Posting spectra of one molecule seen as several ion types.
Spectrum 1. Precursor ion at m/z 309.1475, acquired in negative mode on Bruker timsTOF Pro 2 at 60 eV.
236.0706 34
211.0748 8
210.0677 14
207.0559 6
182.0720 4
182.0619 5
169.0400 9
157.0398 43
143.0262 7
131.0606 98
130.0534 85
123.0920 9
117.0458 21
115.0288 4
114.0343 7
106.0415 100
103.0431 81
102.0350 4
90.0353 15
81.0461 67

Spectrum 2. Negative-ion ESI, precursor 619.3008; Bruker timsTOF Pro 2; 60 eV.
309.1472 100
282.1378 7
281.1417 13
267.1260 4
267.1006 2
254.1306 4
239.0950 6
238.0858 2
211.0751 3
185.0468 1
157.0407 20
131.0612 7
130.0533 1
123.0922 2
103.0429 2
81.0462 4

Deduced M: 310.1548 from 309.1475 as [M-H]-; 310.1540 from 619.3008 as [2M-H]-.
From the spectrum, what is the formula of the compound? C16H18N6O
Key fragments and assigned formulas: from the [2M-H]- precursor, 309.1472 C16H17N6O-, 131.0612 C8H7N2-, 81.0462 C4H5N2-
SMILES: Cc1nn(C(C)C)cc1C(=O)Nc1cccc(-c2cn[nH]n2)c1
